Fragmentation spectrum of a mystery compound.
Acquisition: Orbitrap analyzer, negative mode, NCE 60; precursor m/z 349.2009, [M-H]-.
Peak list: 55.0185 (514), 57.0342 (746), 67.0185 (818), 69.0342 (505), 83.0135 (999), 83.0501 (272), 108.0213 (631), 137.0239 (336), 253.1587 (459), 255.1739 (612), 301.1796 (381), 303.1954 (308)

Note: [M-H]- assumed; M = 349.2009 + 1.0073 = 350.2082 Da.
5 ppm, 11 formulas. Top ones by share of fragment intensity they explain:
C14H31N4O4P -0.3 ppm, 84%
C13H27FN6O4 +1.1 ppm, 84%
C20H30O5 -3.3 ppm, 93%
Scoring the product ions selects C20H30O5 (mass error -3.3 ppm, RDBE 6).
What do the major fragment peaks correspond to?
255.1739 C18H23O-, loss of C2H6O4
108.0213 C6H4O2-, loss of C14H25O3
83.0135 C4H3O2-, loss of C16H26O3
67.0185 C4H3O-, loss of C16H26O4
57.0342 C3H5O-, loss of C17H24O4
Annotated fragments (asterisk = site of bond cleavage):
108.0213 *CC(*)C1=CCOC1=O
83.0135 *C1=CCOC1=O
Taken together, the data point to C=C1CCC2C(C)(CO)C(O)CCC2(C)C1CC(O)C1=CCOC1=O (C20H30O5).
NP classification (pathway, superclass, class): Terpenoids; Diterpenoids
